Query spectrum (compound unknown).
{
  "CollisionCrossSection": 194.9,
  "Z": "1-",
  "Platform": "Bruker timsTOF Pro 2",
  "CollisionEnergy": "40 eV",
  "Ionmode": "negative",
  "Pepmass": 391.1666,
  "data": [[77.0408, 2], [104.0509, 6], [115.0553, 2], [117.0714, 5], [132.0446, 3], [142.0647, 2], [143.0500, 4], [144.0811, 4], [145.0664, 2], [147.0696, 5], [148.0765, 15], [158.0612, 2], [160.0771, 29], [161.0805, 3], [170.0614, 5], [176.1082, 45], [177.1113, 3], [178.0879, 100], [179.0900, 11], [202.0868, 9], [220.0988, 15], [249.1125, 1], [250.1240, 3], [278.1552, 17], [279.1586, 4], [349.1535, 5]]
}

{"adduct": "[M-H]-", "neutral_mass": "392.1736", "precursor_ion": "C23H23N2O4-", "fragments": "278.1552 C19H20NO-, 220.0988 C12H14NO3-, 202.0868 C12H12NO2-, 178.0879 C10H12NO2-, 176.1082 C11H14NO-, 160.0771 C10H10NO-, 148.0765 C9H10NO-, 104.0509 C7H6N-", "formula": "C23H24N2O4", "groups": "carboxylic acid, amide, benzene ring", "smiles": "CC(=O)N1C=Cc2ccccc2C1CC(=O)NC(CCC(=O)O)c1ccccc1"}
